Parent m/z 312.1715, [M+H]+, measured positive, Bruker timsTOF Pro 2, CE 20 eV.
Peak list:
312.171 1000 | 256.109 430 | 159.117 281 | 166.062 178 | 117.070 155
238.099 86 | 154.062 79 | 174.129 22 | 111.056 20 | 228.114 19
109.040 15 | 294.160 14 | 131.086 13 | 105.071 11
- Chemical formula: C18H21N3O2
- Number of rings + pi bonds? 10
- Substructures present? amide, methoxy, benzene ring, pyrrolidine, pyrimidine
- Assigned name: 4-(2,2-dimethyl-4-phenylpyrrolidine-1-carbonyl)-2-methoxypyrimidine
- Annotated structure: COc1nccc(C(=O)N2CC(c3ccccc3)CC2(C)C)n1
